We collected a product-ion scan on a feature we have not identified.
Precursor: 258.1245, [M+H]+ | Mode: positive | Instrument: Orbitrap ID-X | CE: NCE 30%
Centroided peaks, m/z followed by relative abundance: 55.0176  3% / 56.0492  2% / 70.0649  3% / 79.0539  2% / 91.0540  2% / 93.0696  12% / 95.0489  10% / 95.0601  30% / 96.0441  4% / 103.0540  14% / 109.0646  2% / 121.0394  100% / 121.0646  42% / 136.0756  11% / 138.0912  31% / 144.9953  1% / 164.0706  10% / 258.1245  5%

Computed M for [M+H]+: 258.1245 - 1.0073 = 257.1172
We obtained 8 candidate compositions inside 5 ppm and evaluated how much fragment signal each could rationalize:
C11H16FN3O3 -1.3 ppm, 100%
C6H17ClFN7O +2.0 ppm, 47%
C14H15N3O2 +3.1 ppm, 100%
C12H20NO3P -3.3 ppm, 53%
C13H20ClNO2 -4.0 ppm, 44%
Parsimony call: C14H15N3O2 (+3.1 ppm, RDBE 9) beats C11H16FN3O3, which covers the fragments equally but needs more heteroatom kinds.
Working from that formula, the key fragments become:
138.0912 C8H12NO+, loss of C6H4N2O
121.0646 C8H9O+, loss of C6H7N3O
121.0394 C6H5N2O+, loss of C8H11NO
103.0540 C8H7+, loss of C6H9N3O2
95.0601 C5H7N2+, loss of C9H9NO2
Fragmentation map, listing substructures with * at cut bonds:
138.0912 *N1CCCC1c1ccco1
121.0646 *CCCC(*)c1ccco1
121.0394 *C(=O)Nc1ccncc1
95.0601 *Nc1ccncc1
Identified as O=C(Nc1ccncc1)N1CCCC1c1ccco1 (molecular formula C14H15N3O2).
